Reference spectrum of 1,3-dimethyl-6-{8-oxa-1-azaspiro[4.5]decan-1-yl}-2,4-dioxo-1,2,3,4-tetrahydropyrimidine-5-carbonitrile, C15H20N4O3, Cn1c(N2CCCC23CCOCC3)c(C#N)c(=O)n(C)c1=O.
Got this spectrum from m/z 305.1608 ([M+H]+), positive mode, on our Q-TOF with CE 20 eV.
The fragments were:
5–30 % | 79.0553 [C6H7+], 81.0709 [C6H9+], 95.0864 [C7H11+], 107.0863 [C8H11+], 125.0973 [C8H13O+], 193.0729 [C8H9N4O2+], 273.1354 [C14H17N4O2+], 276.1483
> 30 % | 181.0729 [C7H9N4O2+], 275.1508 [C14H19N4O2+], 287.1508 [C15H19N4O2+], 305.1613 [C15H21N4O3+]
CCS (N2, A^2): 168.3
